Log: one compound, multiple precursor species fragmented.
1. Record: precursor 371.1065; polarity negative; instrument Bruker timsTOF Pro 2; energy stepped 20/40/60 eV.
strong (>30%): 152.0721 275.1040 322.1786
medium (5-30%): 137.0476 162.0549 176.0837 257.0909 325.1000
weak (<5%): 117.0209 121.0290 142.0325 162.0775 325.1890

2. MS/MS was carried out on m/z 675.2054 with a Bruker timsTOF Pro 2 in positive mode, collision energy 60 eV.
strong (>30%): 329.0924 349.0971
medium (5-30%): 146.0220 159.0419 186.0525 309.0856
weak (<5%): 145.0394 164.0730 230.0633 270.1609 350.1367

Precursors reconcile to 326.1083 from 371.1065 as [M+HCOO]-; 326.1081 from 675.2054 as [2M+Na]+.
Anyone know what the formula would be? C15H16F2N2O4. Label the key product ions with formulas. from the [2M+Na]+ precursor, 349.0971 C15H16F2N2NaO4+; 159.0419 C8H8NaO2+; 145.0394 C8H5N2O+. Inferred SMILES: COc1ccc(CNC(=O)NCc2ccco2)c(OC(F)F)c1.
